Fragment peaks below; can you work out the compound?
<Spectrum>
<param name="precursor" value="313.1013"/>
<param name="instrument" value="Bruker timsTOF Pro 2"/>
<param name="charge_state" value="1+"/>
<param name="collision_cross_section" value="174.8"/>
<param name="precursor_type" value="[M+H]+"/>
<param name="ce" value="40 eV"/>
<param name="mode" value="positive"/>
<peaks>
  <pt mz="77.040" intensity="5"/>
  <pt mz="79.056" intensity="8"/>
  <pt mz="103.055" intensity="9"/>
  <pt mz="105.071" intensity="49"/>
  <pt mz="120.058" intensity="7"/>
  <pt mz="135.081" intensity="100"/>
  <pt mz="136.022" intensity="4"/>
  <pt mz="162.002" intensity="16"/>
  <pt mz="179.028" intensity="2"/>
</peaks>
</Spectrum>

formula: C17H16N2O2S
groups: amide; methoxy; benzene ring; thiazole
smiles: COc1ccccc1C(C)NC(=O)c1ccc2ncsc2c1
